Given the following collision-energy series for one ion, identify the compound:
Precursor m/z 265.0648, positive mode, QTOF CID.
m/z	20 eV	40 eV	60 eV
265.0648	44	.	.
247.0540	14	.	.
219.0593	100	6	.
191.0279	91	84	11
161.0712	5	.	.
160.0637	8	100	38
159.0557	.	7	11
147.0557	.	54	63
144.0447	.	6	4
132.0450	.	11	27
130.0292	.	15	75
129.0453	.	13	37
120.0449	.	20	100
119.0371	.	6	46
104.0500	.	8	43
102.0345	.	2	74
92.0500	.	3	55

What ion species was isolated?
[M+H]+
Give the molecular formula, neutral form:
C12H12N2O3S
Canonical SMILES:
CC(SCc1nc2ccccc2c(=O)[nH]1)C(=O)O
